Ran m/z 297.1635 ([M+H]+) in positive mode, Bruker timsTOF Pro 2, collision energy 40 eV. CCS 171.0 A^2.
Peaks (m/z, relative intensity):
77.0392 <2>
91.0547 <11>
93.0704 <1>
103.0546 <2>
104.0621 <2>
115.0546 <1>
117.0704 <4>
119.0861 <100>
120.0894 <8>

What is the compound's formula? C15H24N2O2S
Does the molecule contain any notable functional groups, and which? tertiary amine, sulfonamide, benzene ring, pyrrolidine
Structure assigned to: 1-[(2,3-dimethylphenyl)methyl]-N-ethylpyrrolidine-3-sulfonamide
Structure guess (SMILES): CCNS(=O)(=O)C1CCN(Cc2cccc(C)c2C)C1
